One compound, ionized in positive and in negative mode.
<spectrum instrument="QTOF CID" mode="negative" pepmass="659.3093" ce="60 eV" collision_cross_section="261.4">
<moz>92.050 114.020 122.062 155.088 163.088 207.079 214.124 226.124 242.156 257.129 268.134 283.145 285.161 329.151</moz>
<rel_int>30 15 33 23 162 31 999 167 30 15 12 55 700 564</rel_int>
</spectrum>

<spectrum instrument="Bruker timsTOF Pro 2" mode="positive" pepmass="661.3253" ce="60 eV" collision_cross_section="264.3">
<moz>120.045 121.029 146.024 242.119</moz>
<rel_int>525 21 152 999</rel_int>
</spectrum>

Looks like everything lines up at 330.1583 from 659.3093 as [2M-H]-, 330.1590 from 661.3253 as [2M+H]+ neutral.
formula: C18H22N2O4
fragments: from the [2M+H]+ precursor, 242.119 C15H16NO2+, 146.024 C8H4NO2+, 120.045 C7H6NO+
smiles: CC(NC(=O)c1ccc(NC(=O)CC2=CCCCC2)cc1)C(=O)O
